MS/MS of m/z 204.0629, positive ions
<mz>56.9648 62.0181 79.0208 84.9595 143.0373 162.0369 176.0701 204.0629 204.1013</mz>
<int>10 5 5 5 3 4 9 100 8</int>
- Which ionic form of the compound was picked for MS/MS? [M+Na]+
- From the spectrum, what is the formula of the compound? C9H11NO3
- Functional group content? carboxylic acid; pyridine
- Structure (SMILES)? Cc1cc(C)n(C)c(=O)c1C(=O)O
- MS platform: Orbitrap ID-X
- Collision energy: stepped or merged NCE 20/30/60
